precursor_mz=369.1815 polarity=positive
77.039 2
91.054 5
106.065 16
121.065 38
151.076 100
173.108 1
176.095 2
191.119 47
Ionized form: [M+H]+. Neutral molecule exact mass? 368.1736. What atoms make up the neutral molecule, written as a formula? C21H24N2O4. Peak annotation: 191.119 C11H15N2O+; 151.076 C9H11O2+; 121.065 C8H9O+. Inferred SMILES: COc1ccc(CC(=O)Nc2ccc(N3CCCC3=O)c(C)c2)c(OC)c1. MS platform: Bruker timsTOF Pro 2. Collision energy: 40 eV. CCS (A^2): 199.8.
